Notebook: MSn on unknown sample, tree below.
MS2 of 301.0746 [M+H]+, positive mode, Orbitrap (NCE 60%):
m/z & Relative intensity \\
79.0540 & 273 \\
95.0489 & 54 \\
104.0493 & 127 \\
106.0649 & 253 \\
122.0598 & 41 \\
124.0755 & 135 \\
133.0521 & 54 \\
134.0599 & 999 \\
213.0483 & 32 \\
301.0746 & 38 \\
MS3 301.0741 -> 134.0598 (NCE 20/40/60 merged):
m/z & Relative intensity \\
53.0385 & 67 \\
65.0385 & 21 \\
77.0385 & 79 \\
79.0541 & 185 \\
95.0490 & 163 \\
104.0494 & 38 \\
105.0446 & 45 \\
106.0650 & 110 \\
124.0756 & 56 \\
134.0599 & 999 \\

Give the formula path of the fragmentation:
C16H14ClN2O2+ -(C8H6ClNO)-> C8H8NO+
1. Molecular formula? C16H13ClN2O2
2. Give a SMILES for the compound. Cc1ccc2oc(C(=O)Nc3cccc(Cl)c3C)cc2n1
